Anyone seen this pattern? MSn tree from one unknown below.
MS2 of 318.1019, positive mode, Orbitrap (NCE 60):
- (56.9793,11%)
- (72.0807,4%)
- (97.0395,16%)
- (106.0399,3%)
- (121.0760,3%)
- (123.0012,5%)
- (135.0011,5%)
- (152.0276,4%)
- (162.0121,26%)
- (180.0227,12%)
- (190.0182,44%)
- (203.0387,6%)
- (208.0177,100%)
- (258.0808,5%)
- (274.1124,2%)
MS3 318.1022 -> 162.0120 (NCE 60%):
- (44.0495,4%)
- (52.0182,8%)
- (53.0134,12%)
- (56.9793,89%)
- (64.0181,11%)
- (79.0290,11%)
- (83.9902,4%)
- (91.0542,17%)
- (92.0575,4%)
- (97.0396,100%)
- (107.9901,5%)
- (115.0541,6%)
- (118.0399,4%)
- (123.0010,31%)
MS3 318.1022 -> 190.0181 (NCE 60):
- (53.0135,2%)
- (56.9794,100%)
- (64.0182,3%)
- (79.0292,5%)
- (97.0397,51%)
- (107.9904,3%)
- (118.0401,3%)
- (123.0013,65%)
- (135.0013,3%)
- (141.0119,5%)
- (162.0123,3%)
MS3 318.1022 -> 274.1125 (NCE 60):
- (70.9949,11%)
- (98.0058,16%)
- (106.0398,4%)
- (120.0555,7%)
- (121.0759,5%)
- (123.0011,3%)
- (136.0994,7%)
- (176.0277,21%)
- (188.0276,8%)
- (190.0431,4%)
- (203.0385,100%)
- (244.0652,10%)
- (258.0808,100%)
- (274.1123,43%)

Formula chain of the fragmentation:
C14H16N5O2S+ -(C7H12N2O2)-> C7H4N3S+
C14H16N5O2S+ -(CO2)-> C13H16N5S+
ADDUCT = [M+H]+
FORMULA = C14H15N5O2S
SMILES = CC1CN(C(=O)c2csc(-c3ncccn3)n2)CC(=O)N1C
